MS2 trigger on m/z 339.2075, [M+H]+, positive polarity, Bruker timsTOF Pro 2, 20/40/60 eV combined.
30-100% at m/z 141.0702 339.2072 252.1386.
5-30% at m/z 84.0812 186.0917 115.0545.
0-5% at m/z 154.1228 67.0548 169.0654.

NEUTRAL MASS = 338.1994
PRECURSOR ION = C21H27N2O2+
FRAGMENTS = 252.1386 C17H18NO+; 186.0917 C12H12NO+; 154.1228 C9H16NO+; 141.0702 C11H9+; 84.0812 C5H10N+
FORMULA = C21H26N2O2
RDBE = 10
GROUPS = amide; alcohol; tertiary amine; benzene ring; pyrrolidine
SMILES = C1CCC(N2CCC(O)C2)C1NC(=O)Cc1cccc2ccccc12
